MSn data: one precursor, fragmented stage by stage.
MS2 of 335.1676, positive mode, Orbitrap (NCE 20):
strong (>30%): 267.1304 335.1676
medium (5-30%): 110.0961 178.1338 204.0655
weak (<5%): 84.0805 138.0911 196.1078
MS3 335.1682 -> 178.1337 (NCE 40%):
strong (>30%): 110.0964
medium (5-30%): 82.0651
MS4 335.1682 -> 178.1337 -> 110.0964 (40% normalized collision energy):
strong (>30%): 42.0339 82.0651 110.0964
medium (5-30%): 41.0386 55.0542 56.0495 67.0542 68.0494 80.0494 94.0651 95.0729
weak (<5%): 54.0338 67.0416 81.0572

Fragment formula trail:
C17H21F2N4O+ -(C7H5F2NO)-> C10H16N3+ -(C3H4N2)-> C7H12N+
{"adduct": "[M+H]+", "formula": "C17H20F2N4O", "smiles": "CC(C(=O)Nc1ccc(F)c(F)c1)N1CCCC(n2cccn2)C1"}
